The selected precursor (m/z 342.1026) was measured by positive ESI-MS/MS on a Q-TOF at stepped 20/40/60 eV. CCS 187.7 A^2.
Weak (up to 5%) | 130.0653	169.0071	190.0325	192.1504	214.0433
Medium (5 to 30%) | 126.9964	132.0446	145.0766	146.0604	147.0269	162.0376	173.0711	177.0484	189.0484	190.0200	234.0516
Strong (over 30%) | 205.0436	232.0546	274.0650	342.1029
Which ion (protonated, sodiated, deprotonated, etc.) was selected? [M+H]+
Elemental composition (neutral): C16H15N5O2S
Give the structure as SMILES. CC(=O)Nc1nc(C(=O)Nc2cccc(Cn3ccnc3)c2)cs1
